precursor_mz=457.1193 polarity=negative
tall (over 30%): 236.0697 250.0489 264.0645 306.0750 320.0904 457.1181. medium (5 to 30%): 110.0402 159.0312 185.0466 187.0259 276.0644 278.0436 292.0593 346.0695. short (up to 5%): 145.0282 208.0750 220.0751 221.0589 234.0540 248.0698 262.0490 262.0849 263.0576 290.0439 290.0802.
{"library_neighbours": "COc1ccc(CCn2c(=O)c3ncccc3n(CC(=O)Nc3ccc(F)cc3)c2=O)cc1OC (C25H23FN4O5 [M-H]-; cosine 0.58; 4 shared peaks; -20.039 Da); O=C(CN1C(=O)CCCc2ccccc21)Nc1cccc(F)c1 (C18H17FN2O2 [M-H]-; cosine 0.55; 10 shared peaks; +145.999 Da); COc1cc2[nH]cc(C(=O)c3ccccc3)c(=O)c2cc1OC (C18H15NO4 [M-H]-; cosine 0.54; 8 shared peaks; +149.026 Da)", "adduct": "[M-H]-", "neutral_mass": "458.1278", "candidate_formulas": "C21H28ClO7P (+1.0 ppm), C15H23F4N6O2PS (-2.4 ppm), C26H19FN2O5 (-2.7 ppm), C20H27ClN2O6S (-2.7 ppm), C19H25ClFN4O4P (-4.4 ppm); 175 CHNOPSFCl formulas within 5 ppm", "formula": "C26H19FN2O5", "fragments": "306.0750 C18H12NO4-; 250.0489 C15H8NO3-; 236.0697 C15H10NO2-", "smiles": "O=C(Cn1cc(C(=O)c2ccccc2)c(=O)c2cc3c(cc21)OCCO3)Nc1ccc(F)cc1", "instrument": "Orbitrap ID-X", "collision_energy": "stepped or merged NCE 20/30/60"}
